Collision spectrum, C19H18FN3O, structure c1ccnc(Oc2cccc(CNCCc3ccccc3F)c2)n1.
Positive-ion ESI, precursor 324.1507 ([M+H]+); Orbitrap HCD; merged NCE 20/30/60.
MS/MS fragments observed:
data = {324.1507: 166, 185.0710: 999, 184.0634: 118, 157.0761: 67, 130.0652: 111, 116.0495: 103, 91.0542: 124, 89.0386: 59}
